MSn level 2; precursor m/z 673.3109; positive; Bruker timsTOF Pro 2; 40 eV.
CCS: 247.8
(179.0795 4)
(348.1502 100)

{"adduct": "[2M+Na]+", "neutral_mass": "325.1602", "formula": "C16H21F2N3O2", "smiles": "C(CC(=O)NCCC)NC(=O)N1CCc2c(F)ccc(F)c2C1", "name": "3-[(5,8-difluoro-1,2,3,4-tetrahydroisoquinoline-2-carbonyl)amino]-N-propylpropanamide"}
